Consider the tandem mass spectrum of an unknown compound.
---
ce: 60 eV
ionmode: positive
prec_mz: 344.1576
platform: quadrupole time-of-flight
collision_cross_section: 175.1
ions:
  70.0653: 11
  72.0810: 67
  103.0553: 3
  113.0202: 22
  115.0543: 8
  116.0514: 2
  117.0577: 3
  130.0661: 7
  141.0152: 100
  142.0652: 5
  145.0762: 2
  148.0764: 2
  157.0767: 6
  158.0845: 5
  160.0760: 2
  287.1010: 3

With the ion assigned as [M+H]+, the free molecule has mass 344.1576 - 1.0073 = 343.1503.
Elemental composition C19H19F2N3O (+2.1 ppm, RDBE 11), picked from 49 formulas within 10 ppm.
What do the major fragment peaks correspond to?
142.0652 C10H8N+, loss of C9H12F2N2O
141.0152 C7H3F2O+, loss of C12H17N3
115.0543 C9H7+, loss of C10H13F2N3O
113.0202 C6H3F2+, loss of C13H17N3O
72.0810 C4H10N+, loss of C15H10F2N2O
70.0653 C4H8N+, loss of C15H12F2N2O
For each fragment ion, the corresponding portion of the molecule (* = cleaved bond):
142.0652 *CCn1ccc2ccc(*)cc21
141.0152 *C(=O)c1c(F)cccc1F
113.0202 *c1c(F)cccc1F
72.0810 *CCN(C)C
The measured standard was N-{1-[2-(dimethylamino)ethyl]-1H-indol-6-yl}-2,6-difluorobenzamide (C19H19F2N3O), SMILES c1(NC(=O)c2c(F)cccc2F)ccc2ccn(CCN(C)C)c2c1.
